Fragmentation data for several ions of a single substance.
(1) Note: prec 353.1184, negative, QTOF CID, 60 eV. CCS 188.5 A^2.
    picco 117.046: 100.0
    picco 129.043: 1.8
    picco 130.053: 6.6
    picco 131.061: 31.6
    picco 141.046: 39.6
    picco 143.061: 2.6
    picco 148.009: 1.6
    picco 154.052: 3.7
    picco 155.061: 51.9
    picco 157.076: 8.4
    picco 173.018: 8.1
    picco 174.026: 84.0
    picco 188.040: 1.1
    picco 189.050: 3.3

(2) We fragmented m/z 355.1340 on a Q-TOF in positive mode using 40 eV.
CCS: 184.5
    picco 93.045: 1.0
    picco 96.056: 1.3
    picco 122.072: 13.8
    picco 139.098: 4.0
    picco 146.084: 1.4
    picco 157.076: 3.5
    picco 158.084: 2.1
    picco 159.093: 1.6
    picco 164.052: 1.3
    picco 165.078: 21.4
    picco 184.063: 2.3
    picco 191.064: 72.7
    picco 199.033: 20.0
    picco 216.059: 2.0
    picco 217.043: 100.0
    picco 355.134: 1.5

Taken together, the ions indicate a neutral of 354.1257 from 353.1184 as [M-H]-; 354.1267 from 355.1340 as [M+H]+.
Best-fit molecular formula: C17H18N6OS. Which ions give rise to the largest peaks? from the [M-H]- precursor, 189.050 C10H9N2S-; 174.026 C9H6N2S-; 173.018 C9H5N2S-. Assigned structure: Cc1cc(-c2ncccc2NC(=O)NC2CCc3ncnn3C2)cs1.
